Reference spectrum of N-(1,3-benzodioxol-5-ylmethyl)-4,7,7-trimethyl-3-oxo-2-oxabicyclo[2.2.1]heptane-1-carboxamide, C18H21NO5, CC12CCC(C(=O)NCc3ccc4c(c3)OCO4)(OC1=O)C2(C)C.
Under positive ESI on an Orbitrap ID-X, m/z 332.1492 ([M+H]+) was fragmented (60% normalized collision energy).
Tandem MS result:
- big peaks (over 30%): 135.0435
- mid-size peaks (5 to 30%): 79.0538, 83.0852, 97.1008
- small peaks (up to 5%): 95.0486, 108.0441, 136.0750
